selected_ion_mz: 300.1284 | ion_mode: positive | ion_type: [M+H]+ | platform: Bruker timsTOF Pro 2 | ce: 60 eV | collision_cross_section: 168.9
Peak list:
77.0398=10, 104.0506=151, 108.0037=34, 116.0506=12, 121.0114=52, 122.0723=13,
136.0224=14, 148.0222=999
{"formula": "C15H17N5S", "groups": "tertiary amine, benzene ring, thiazole", "smiles": "CN(Cc1nc2ccccc2s1)Cc1nnc2n1CCC2"}
